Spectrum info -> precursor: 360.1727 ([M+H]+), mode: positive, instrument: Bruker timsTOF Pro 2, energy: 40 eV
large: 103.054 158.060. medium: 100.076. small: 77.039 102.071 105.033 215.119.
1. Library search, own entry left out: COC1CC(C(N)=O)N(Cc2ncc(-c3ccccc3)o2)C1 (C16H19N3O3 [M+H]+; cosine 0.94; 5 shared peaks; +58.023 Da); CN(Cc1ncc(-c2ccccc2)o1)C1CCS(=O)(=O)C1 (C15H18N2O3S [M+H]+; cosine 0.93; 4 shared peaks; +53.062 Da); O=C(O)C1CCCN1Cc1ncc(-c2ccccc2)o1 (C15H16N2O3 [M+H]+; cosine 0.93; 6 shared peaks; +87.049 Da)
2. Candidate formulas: C17H27FNO4P (-2.1 ppm), C19H22FN3O3 (+2.5 ppm), C9H20F3N9O3 (+3.6 ppm), C17H22ClN7 (+8.1 ppm); 65 CHNOPSFCl formulas within 10 ppm
3. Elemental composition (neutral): C19H22FN3O3
4. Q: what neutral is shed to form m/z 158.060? C9H15FN2O2
5. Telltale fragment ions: 100.076 = methylene-morpholinium; 77.039 = phenyl
6. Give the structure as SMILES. O=C(C1CC(F)CN1Cc1ncc(-c2ccccc2)o1)N1CCOCC1
